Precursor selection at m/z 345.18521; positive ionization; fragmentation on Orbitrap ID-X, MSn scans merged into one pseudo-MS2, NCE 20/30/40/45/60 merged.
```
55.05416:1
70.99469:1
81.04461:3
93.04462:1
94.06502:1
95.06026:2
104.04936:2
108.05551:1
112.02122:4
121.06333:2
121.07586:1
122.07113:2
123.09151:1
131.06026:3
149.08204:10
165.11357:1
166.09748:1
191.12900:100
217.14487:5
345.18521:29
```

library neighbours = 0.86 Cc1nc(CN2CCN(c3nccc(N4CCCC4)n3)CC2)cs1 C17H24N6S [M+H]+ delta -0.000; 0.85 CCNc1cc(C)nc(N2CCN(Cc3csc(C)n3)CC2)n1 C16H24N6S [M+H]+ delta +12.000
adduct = [M+H]+
formula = C17H24N6S
smiles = CC(C)(C)c1nc2c(c(N3CCN(c4cnsn4)CC3)n1)CCC2
